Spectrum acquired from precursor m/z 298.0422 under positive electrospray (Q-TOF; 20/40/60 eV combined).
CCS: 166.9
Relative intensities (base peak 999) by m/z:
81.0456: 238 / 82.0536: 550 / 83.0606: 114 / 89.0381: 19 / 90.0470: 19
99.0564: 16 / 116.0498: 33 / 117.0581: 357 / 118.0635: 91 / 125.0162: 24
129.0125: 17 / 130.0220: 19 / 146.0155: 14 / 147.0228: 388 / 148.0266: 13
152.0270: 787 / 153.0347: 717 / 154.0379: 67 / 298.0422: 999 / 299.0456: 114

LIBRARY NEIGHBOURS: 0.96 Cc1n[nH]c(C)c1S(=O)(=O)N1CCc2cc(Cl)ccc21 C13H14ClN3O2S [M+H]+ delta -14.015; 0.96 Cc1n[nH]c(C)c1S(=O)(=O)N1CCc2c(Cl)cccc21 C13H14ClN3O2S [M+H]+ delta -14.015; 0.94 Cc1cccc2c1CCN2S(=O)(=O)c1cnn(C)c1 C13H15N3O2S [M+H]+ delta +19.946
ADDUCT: [M+H]+
FORMULA: C12H12ClN3O2S
PRECURSOR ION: C12H13ClN3O2S+
FRAGMENTS: 117.0581 C8H7N+; 116.0498 C8H6N+; 82.0536 C4H6N2+; 81.0456 C4H5N2+
GROUPS: aniline nitrogen, sulfonamide, benzene ring, pyrazole, aryl chloride
SMILES: Cn1cc(S(=O)(=O)N2CCc3c(Cl)cccc32)cn1
